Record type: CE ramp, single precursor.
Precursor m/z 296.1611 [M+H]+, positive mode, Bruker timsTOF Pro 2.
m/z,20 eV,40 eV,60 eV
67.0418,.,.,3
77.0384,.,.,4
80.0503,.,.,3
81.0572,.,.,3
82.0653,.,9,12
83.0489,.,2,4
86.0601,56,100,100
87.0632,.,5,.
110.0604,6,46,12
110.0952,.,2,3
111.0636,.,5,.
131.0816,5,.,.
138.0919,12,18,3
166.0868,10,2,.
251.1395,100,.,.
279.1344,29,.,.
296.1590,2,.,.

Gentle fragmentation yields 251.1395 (C13H19N2O3+) as the main ion, while stronger fragmentation makes 86.0601 (C4H8NO+) the main ion.
FORMULA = C14H21N3O4
SMILES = CCc1noc(CC)c1CC(=O)N1CCOCC1C(N)=O
